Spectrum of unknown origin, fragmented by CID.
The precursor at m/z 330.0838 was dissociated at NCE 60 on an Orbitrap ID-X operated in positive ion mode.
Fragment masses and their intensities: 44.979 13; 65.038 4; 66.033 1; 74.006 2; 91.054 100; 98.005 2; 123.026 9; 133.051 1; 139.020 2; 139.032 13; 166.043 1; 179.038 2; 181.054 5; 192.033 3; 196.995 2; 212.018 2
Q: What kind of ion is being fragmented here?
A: [M+H]+
Q: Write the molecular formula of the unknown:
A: C15H15N5S2
Q: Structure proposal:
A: n1c(-n2cnc(SCc3ccccc3)n2)cc(C)nc1SC
